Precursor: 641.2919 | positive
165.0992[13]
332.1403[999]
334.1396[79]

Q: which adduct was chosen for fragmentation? [2M+Na]+
Chemical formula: C15H23N3O2S
Molecular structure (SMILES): CC(Cc1ccsc1)NC(=O)N1CCCC(CC(N)=O)C1
MS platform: Bruker timsTOF Pro 2
CE: 40 eV
Collision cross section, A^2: 244.2
